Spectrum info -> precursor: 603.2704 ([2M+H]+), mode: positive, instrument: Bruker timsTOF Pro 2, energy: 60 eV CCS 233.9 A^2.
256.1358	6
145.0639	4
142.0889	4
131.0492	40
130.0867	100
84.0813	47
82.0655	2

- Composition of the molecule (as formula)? C17H19NO4
- Which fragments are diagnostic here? 84.0813 = tetrahydropyridinium (piperidine type)
- What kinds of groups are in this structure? carboxylic acid, amide, benzene ring, piperidine, furan
- What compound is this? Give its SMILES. OC(=O)C1CCCCN1C(=O)CCc1cc2ccccc2o1
